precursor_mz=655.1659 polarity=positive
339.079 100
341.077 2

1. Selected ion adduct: [2M+Na]+
2. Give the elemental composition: C16H16N2O3S
3. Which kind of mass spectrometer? Bruker timsTOF Pro 2
4. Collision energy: stepped 20/40/60 eV
5. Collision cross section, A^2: 247.5
